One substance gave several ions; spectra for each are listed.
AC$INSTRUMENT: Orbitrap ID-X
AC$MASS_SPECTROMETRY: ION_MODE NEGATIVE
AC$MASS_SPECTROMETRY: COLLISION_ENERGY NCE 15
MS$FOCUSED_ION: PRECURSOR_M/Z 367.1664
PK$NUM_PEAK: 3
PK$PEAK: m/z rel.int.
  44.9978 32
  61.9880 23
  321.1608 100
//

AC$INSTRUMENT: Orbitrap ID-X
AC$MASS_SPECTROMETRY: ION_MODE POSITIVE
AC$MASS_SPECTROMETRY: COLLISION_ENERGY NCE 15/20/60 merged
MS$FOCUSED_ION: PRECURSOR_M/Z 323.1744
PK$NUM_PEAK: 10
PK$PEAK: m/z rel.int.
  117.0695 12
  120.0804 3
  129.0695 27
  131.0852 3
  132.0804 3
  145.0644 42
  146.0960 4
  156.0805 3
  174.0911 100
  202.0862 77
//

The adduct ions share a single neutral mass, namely 322.1682 from 367.1664 as [M+HCOO]-; 322.1671 from 323.1744 as [M+H]+.
1. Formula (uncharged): C20H22N2O2
2. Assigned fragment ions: from the [M+H]+ precursor, 202.0862 C12H12NO2+; 174.0911 C11H12NO+; 145.0644 C10H9O+; 129.0695 C10H9+; 117.0695 C9H9+
3. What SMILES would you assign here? Cc1ccc(NC(=O)CN2CC(c3ccccc3)CC2=O)cc1C
4. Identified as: N-(3,4-dimethylphenyl)-2-(2-oxo-4-phenyl-1-pyrrolidinyl)acetamide
